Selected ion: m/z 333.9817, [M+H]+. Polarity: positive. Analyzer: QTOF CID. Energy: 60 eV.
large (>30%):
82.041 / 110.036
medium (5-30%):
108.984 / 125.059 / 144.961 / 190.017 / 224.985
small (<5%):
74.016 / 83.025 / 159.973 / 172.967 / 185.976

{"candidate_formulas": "C11H9Cl2N3O3S (+0.8 ppm), C5H12ClF3N3O2PS2 (-1.5 ppm), C11H4N5O4PS (+6.8 ppm), C8H4ClF4N3O5 (-9.4 ppm); 79 CHNOPSFCl formulas within 10 ppm", "formula": "C11H9Cl2N3O3S", "smiles": "COc1cnc(NS(=O)(=O)c2cccc(Cl)c2Cl)nc1"}
